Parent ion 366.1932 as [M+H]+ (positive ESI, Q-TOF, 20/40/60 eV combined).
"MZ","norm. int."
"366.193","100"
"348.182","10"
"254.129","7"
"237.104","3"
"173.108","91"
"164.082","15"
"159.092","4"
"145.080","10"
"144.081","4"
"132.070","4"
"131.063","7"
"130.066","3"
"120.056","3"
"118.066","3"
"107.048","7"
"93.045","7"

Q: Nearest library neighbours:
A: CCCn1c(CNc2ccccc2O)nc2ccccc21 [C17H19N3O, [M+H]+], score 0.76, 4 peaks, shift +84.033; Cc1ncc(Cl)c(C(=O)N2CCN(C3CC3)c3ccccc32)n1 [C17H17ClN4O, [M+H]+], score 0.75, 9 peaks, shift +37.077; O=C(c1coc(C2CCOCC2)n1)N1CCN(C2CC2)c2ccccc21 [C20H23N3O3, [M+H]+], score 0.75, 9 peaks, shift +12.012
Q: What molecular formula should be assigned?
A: C20H23N5O2
Q: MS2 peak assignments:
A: 348.182 C20H22N5O+; 173.108 C11H13N2+; 164.082 C8H10N3O+; 159.092 C10H11N2+; 132.070 C8H8N2+
Q: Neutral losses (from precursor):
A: H2O (water) to 348.182
Q: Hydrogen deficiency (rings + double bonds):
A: 12
Q: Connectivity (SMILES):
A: O=C(c1ccnc(N2CCOCC2)n1)N1CCN(C2CC2)c2ccccc21
